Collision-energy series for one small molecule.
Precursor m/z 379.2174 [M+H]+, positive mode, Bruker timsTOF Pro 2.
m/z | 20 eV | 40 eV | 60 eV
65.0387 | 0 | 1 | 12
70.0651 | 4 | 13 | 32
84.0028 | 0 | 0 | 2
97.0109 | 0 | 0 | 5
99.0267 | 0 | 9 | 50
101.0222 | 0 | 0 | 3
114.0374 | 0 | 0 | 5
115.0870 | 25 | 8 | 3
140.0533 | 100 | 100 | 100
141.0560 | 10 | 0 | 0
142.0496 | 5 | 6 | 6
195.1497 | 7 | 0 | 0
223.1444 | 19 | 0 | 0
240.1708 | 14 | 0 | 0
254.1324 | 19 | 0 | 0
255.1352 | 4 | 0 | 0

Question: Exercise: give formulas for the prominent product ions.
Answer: 254.1324 C12H20N3OS+, 240.1708 C12H22N3O2+, 223.1444 C12H19N2O2+, 140.0533 C7H10NS+, 115.0870 C5H11N2O+, 70.0651 C4H8N+, 65.0387 C5H5+
Question: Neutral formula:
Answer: C19H30N4O2S
Question: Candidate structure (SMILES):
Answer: Cc1nc(C)c(C(C)NC(=O)C2CCCN2C(=O)NC2CCCCC2)s1
